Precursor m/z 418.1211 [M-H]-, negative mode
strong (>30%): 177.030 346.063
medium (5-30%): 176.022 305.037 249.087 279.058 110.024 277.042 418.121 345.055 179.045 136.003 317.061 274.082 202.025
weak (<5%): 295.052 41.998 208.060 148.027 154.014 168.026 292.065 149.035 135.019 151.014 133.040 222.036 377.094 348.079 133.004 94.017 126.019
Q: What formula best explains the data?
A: C20H19F2N3O5
Q: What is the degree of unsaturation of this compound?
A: 12
Q: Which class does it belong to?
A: Pyridinecarboxylic acids and derivatives
Q: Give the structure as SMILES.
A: CC1CCOC2Cn3cc(C(=O)NCc4ccc(F)cc4F)c(=O)c(O)c3C(=O)N12
Q: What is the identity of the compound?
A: Dolutegravir
Q: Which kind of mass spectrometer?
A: Orbitrap ID-X
Q: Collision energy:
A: NCE 45%
